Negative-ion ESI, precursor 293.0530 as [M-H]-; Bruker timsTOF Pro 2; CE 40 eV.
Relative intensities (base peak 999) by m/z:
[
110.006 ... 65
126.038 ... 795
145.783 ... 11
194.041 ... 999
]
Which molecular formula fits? C12H14N4OS2. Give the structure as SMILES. CN(Cc1cccs1)C(=O)Nc1nnc(C2CC2)s1.
